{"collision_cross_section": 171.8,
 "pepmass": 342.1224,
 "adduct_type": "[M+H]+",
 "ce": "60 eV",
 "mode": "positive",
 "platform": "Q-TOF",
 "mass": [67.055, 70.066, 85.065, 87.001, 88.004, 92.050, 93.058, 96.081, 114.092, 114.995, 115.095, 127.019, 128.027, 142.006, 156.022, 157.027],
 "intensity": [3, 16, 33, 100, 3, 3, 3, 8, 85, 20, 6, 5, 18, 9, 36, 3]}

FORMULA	C15H20ClN3O4
SMILES	COc1ncc(CNC(=O)CN2CCCCC(O)C2=O)cc1Cl
